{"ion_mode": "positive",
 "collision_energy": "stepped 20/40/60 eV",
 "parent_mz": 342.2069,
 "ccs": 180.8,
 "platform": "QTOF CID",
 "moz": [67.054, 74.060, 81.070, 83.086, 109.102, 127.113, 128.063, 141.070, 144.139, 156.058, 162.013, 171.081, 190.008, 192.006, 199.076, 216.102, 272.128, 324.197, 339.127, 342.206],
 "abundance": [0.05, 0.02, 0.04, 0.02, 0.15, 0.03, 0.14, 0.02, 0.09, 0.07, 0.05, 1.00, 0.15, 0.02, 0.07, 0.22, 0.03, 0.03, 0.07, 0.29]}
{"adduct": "[M+H]+", "neutral_mass": "341.1991", "candidate_formulas": "C21H27NO3 (+1.6 ppm), C16H27F4NO2 (+5.4 ppm), C13H32ClN5OS (-5.8 ppm); 30 CHNOPSFCl formulas within 10 ppm", "formula": "C21H27NO3", "smiles": "COc1ccc2cccc(CC(=O)NC3CCOC(C(C)C)C3)c2c1"}
